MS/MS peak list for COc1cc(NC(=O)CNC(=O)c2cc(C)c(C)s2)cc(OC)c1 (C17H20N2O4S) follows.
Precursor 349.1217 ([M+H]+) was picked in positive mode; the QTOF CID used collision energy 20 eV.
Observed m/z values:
30-100% | 139.0210, 168.0487, 196.0431
5-30% | 154.0863
0-5% | 237.0895
